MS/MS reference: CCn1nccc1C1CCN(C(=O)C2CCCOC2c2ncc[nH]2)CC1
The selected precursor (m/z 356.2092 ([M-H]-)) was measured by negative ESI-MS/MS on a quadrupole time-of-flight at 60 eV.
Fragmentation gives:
<moz>67.0197 104.0501 107.0615 109.0776 117.0459 119.0601 121.0419 121.0766 131.0594 132.0442 133.0395 135.0571 147.0573 150.1044 163.0844 246.1694</moz>
<intensity>38 36 21 8 50 62 12 25 59 8 6 9 100 20 9 7</intensity>
CCS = 198.1
